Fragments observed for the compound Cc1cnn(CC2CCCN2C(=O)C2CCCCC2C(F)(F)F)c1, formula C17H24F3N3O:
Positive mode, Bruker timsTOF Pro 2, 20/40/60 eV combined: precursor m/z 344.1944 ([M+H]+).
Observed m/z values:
<peaks>
  262.1421:100 [C13H19F3NO+]
  344.1948:40 [C17H25F3N3O+]
  84.0809:24 [C5H10N+]
  131.0672:13 [C7H9F2+]
  111.0607:12 [C7H8F+]
  109.0450:5 [C7H6F+]
  166.1346:3
  91.0542:3 [C7H7+]
  151.0736:2 [C7H10F3+]
</peaks>
Collision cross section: 175.4
